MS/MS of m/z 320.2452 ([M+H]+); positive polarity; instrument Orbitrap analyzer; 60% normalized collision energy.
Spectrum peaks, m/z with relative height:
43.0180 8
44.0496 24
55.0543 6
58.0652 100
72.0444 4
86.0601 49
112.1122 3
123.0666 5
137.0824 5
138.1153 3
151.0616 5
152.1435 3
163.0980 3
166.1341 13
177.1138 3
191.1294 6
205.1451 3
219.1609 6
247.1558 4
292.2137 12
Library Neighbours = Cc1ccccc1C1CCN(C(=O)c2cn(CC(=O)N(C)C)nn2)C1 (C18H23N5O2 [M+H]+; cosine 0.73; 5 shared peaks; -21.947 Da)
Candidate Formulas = C14H30FN5O2 (-1.3 ppm), C17H29N5O (+2.2 ppm), C16H34ClN3O (-3.5 ppm), C17H37NS2 (+3.7 ppm); 5 CHNOPSFCl formulas within 5 ppm
Formula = C17H29N5O
Precursor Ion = C17H30N5O+
Fragments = 292.2137 C15H26N5O+, 86.0601 C4H8NO+, 58.0652 C3H8N+, 44.0496 C2H6N+, 43.0180 C2H3O+
Neutral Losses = C2H4 (ethylene) to 292.2137
Smiles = CC1CC(C)CN(c2nnc(C3CCC3)n2CC(=O)N(C)C)C1
